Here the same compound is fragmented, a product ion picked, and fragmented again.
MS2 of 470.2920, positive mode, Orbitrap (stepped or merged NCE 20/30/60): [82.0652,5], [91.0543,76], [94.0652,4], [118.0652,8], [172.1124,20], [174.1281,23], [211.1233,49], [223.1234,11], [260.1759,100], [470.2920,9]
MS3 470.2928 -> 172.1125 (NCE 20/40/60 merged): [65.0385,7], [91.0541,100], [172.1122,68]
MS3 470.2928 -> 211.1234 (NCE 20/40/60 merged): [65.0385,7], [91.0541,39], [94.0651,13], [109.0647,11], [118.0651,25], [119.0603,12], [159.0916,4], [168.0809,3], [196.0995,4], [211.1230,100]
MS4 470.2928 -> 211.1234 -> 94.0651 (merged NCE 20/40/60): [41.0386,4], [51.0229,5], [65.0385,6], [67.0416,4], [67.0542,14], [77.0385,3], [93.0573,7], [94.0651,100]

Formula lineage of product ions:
C29H36N5O+ -(C17H22N4O)-> C12H14N+
C29H36N5O+ -(C15H21N3O)-> C14H15N2+ -(C8H7N)-> C6H8N+
adduct: [M+H]+
formula: C29H35N5O
class: Piperidines / Benzylpiperidines
smiles: Cc1ccc(-n2cc(C3=CCN(CC(=O)NC4CCN(Cc5ccccc5)CC4)CC3)cn2)cc1
name: N-(1-BENZYLPIPERIDIN-4-YL)-2-{4-[1-(4-METHYLPHENYL)-1H-PYRAZOL-4-YL]-1,2,3,6-TETRAHYDROPYRIDIN-1-YL}ACETAMIDE
